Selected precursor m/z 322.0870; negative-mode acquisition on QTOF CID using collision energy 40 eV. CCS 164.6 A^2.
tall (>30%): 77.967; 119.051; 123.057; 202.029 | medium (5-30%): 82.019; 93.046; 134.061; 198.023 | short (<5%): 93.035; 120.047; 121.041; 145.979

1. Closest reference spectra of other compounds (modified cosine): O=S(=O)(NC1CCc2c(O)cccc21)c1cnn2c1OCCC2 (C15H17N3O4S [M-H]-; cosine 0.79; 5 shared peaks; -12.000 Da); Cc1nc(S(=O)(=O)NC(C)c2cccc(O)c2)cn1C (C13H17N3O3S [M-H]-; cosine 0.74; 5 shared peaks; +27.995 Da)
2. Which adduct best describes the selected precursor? [M-H]-
3. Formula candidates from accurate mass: C14H14F5NO2 (-0.6 ppm), C14H17N3O4S (+0.9 ppm), C16H19Cl2N3 (-4.1 ppm), C19H14FNO3 (-4.6 ppm); 64 CHNOPSFCl formulas within 10 ppm
4. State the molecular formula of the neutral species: C14H17N3O4S
5. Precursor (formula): C14H16N3O4S-
6. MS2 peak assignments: 202.029 C6H8N3O3S-, 123.057 C6H7N2O-, 119.051 C8H7O-, 82.019 C3H2N2O-, 77.967 NO2S-
7. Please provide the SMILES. CC(NS(=O)(=O)c1cnn2c1OCCC2)c1cccc(O)c1
8. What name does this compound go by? N-[(1R)-1-(3-hydroxyphenyl)ethyl]-5H,6H,7H-pyrazolo[3,2-b][1,3]oxazine-3-sulfonamide
